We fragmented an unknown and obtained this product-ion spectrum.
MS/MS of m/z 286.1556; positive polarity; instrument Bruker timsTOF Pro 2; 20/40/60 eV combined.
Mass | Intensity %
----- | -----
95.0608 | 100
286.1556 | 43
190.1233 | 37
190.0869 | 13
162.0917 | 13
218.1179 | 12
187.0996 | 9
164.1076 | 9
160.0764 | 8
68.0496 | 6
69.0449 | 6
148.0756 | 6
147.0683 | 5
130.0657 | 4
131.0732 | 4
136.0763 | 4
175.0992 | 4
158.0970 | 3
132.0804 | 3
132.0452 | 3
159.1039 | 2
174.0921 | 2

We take [M+H]+, so the intact neutral weighs 286.1556 - 1.0073 = 285.1483 Da.
Tolerance 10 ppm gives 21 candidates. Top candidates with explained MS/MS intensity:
C13H20FN3O3 -1.9 ppm, 77%
C16H19N3O2 +2.1 ppm, 99%
C11H20ClN7 +5.1 ppm, 95%
C9H16FN9O +7.5 ppm, 95%
Final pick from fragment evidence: C16H19N3O2, at +2.1 ppm, RDBE 9.
Explaining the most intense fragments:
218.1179 C13H16NO2+, loss of C3H4N2
190.1233 C12H16NO+, loss of C4H4N2O
190.0869 C11H12NO2+, loss of C5H8N2
187.0996 C12H13NO+, loss of C4H7N2O
164.1076 C10H14NO+, loss of C6H6N2O
162.0917 C10H12NO+, loss of C6H8N2O
160.0764 C10H10NO+, loss of C6H10N2O
95.0608 C5H7N2+, loss of C11H13NO2
68.0496 C4H6N+, loss of C12H14N2O2
Structural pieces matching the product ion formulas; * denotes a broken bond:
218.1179 *C(C)C(=O)N1CCCc2cccc(OC)c21
190.1233 *c1cccc2c1N(C(=O)C(*)C)CCC2
190.0869 *C(=O)N1CCCc2cccc(OC)c21
187.0996 *c1cccc2c1N(C(=O)C(*)C)CCC2
Formula C16H19N3O2 - structure COc1cccc2c1N(C(=O)C(C)n1cccn1)CCC2.
